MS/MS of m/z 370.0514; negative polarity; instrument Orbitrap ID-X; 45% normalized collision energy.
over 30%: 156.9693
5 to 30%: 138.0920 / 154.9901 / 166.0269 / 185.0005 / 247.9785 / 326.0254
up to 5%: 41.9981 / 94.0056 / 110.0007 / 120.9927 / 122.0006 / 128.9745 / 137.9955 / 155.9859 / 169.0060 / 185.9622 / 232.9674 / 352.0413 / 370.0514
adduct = [M-H]-
formula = C16H18ClNO5S
smiles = O=C(CC1CCC2CC12)NS(=O)(=O)c1cc2c(cc1Cl)OCCO2
